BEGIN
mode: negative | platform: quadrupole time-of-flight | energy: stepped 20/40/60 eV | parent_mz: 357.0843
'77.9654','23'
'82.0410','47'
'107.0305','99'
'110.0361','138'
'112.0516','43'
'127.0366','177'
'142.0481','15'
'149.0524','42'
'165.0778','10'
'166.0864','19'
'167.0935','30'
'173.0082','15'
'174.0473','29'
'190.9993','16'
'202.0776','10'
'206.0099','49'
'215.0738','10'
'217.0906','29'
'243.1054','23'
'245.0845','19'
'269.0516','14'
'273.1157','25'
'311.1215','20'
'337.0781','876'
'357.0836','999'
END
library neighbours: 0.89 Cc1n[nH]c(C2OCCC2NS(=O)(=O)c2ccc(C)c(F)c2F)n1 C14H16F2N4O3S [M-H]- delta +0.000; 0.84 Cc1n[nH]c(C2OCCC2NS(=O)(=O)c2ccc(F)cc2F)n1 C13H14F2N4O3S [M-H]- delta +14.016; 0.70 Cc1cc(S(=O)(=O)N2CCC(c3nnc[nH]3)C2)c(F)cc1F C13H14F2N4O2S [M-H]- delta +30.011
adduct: [M-H]-
formula: C14H16F2N4O3S
fragments: 337.0781 C14H14FN4O3S-, 127.0366 C7H5F2-, 110.0361 C4H4N3O-
smiles: n1[nH]c(C2OCCC2NS(=O)(=O)c2cc(F)c(C)cc2F)nc1C
